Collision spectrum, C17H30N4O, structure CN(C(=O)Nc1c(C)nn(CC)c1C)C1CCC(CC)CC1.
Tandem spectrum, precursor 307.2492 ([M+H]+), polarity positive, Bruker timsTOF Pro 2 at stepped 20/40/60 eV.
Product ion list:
{95.059, 3} <C5H7N2+>, {121.041, 2} <C6H5N2O+>, {138.067, 24} <C6H8N3O+>, {142.160, 5} <C9H20N+>, {166.099, 100} <C8H12N3O+>, {307.249, 26} <C17H31N4O+>
